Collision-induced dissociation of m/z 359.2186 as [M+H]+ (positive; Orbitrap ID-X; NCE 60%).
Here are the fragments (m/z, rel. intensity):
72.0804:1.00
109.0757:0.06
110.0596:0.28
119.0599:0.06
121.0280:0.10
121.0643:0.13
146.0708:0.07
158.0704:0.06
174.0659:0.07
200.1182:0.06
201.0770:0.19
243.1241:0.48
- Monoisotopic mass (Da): 358.2117
- What's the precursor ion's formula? C18H27N6O2+
- Identify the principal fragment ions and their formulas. 243.1241 C13H15N4O+, 201.0770 C10H9N4O+, 110.0596 C6H8NO+, 109.0757 C6H9N2+, 72.0804 C4H10N+
- How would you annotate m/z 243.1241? C13H15N4O+
- Seeing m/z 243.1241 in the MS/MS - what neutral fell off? C5H12N2O
- MolecularFormula: C18H26N6O2
- Determine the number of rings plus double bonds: 9
- Substructures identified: amide; urea; pyridine; pyrazole
- Name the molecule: (2S)-2-({[1-(4-methylpyridin-2-yl)-5-propyl-1H-pyrazol-4-yl]carbamoyl}amino)pentanamide
- Report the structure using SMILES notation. CCCc1c(NC(=O)NC(CCC)C(N)=O)cnn1-c1cc(C)ccn1
